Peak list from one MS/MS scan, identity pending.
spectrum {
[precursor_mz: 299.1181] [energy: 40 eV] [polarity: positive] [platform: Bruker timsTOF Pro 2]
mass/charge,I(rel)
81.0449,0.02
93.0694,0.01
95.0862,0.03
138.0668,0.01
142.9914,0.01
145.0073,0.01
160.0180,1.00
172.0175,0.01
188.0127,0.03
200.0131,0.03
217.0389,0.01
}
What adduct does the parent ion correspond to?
[M+H]+
Which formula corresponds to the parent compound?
C12H18N4O3S
Q: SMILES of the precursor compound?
CC1(C)C2CN(C(=O)Cn3cc(S(N)(=O)=O)cn3)CC21
Proper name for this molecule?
1-(2-{6,6-dimethyl-3-azabicyclo[3.1.0]hexan-3-yl}-2-oxoethyl)-1H-pyrazole-4-sulfonamide
